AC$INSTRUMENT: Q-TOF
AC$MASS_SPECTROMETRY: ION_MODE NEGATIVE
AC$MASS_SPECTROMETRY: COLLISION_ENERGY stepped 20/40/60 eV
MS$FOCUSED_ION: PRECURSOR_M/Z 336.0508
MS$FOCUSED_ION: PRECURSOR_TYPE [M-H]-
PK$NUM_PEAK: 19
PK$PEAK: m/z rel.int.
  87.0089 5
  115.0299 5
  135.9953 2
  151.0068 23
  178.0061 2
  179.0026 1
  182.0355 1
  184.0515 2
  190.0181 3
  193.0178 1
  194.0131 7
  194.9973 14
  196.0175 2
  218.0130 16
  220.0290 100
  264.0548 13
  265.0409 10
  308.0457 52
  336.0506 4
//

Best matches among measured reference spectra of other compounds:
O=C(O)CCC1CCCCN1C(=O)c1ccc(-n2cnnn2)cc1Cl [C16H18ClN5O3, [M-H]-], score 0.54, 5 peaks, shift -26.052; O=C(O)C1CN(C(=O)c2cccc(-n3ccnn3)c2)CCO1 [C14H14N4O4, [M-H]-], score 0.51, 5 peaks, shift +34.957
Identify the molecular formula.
C13H12ClN5O4
What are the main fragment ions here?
87.0089 C3H3O3-
Proposed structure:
O=C(O)C1CN(C(=O)c2cc(Cl)ccc2-n2cnnn2)CCO1
